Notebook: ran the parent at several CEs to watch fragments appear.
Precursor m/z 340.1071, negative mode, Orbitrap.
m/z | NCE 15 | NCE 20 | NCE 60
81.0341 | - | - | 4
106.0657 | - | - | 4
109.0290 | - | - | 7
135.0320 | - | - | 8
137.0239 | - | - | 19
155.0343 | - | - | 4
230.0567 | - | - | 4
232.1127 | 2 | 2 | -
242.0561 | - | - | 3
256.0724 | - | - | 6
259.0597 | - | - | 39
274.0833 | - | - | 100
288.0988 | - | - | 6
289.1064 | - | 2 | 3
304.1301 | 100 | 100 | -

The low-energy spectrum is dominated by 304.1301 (C15H18N3O4-), the high-energy spectrum by 274.0833 (C13H12N3O4-).
Q: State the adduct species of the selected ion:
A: [M+Cl]-
Q: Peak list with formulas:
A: 304.1301 C15H18N3O4-, 274.0833 C13H12N3O4-
Q: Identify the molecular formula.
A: C15H19N3O4
Q: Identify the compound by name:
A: N-(1,3-dimethyl-1H-pyrazol-5-yl)-3,4,5-trimethoxybenzamide
Q: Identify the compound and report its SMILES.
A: COc1cc(C(=O)Nc2cc(C)nn2C)cc(OC)c1OC
